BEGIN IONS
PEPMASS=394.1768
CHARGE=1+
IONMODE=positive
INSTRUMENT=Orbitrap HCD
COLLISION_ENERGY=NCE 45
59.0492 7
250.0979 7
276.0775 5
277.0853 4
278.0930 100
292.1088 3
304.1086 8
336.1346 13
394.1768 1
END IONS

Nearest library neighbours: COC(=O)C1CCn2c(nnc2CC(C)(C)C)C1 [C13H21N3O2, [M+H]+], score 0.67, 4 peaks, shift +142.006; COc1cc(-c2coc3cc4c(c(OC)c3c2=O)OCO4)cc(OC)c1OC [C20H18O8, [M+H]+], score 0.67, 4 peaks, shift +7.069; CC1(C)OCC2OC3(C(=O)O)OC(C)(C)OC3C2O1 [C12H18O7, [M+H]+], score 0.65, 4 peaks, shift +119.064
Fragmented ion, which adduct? [M+H]+
Formula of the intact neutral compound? C22H23N3O4
How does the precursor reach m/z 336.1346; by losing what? C3H6O
Compound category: Benzodiazines
Connectivity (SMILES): O(CCOC)c1cc2c(Nc3cccc(C#C)c3)ncnc2cc1OCCOC
Molecule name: Erlotinib
